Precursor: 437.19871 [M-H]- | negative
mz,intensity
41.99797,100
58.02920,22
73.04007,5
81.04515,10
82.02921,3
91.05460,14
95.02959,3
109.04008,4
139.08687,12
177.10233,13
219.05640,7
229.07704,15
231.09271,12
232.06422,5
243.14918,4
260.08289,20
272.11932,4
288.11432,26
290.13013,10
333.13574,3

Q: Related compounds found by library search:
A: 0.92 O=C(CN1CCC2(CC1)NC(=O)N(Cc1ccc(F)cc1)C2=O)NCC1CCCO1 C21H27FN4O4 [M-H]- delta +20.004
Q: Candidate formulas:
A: C20H31F4N2O2P (+0.1 ppm), C24H27FN4O3 (-1.7 ppm), C18H35ClN4O4S (-1.8 ppm), C13H29F3N6O7 (+2.3 ppm), C16H34ClF3N4O2S (+3.8 ppm); 75 CHNOPSFCl formulas within 5 ppm
Q: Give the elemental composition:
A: C24H27FN4O3
Q: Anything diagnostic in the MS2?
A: 41.99797 = cyanate
Q: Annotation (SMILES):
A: C(CNC(=O)CN1CCC2(CC1)NC(=O)N(Cc1ccc(F)cc1)C2=O)c1ccccc1
Q: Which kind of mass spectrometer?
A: Orbitrap ID-X
Q: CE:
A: NCE 60
